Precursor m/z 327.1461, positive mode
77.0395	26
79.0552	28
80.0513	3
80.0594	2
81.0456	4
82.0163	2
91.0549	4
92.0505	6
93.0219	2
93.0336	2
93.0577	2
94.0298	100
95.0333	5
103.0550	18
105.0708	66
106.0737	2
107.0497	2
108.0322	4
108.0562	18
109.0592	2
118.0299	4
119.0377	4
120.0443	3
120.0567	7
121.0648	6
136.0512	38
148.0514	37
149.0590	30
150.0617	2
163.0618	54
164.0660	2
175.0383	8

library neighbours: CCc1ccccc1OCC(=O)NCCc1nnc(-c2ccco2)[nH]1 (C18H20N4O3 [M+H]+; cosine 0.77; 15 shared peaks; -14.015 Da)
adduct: [M+H]+
candidate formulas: C16H26Cl2F2 (+2.6 ppm), C17H18N4O3 (+2.9 ppm), C17H18F4N2 (-5.5 ppm); 44 CHNOPSFCl formulas within 10 ppm
formula: C17H18N4O3
smiles: Cc1cccc(C)c1OCC(=O)NCc1nc(-c2ccco2)n[nH]1
instrument: Bruker timsTOF Pro 2
collision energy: 60 eV
ccs: 183.7
